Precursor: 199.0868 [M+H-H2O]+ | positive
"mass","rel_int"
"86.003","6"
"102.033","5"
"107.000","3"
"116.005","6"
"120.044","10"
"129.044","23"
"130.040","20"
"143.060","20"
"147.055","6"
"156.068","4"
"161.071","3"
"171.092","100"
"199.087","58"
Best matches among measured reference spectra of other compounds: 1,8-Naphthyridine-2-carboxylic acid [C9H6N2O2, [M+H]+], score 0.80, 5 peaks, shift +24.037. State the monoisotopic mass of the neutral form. 216.0899. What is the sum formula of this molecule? C12H12N2O2. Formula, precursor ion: C12H11N2O+. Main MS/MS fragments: 171.092 C11H11N2+; 156.068 C10H8N2+; 143.060 C9H7N2+; 129.044 C8H5N2+. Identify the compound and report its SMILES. CC(Cc1cnc2ccccc2n1)C(=O)O. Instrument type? Orbitrap ID-X. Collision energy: merged NCE 20/30/60.
